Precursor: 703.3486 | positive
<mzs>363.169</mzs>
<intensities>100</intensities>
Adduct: [2M+Na]+
Formula: C20H24N2O3
Precursor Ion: C40H48N4NaO6+
Instrument: Bruker timsTOF Pro 2
Collision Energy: 40 eV
Ccs: 258.0
